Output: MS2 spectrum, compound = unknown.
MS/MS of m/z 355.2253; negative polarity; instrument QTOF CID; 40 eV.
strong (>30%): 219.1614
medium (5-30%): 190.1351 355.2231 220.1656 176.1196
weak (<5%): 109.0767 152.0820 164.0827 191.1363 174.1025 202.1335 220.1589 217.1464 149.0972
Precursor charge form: [M-H]-. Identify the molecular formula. C19H28N6O. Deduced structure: [nH]1nc(C(=O)N2CC(c3nc(C(C)C)n[nH]3)C(C3CC3)C2)cc1C(C)C.
